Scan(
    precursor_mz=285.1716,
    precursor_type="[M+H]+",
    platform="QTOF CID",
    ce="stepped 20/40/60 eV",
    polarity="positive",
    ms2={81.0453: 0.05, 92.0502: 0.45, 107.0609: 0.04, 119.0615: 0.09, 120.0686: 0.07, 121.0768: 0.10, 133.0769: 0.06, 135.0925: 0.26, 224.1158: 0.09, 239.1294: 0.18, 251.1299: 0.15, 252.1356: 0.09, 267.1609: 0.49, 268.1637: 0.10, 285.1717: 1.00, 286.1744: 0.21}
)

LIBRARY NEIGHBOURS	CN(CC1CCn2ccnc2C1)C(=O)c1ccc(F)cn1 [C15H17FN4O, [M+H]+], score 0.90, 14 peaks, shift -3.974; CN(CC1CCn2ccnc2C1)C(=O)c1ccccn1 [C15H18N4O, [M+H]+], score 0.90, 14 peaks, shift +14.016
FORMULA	C16H20N4O
FRAGMENTS	267.1609 C16H19N4+; 251.1299 C15H15N4+; 239.1294 C14H15N4+; 135.0925 C8H11N2+; 92.0502 C6H6N+
SMILES	Cc1cccc(C(=O)N(C)CC2CCn3ccnc3C2)n1
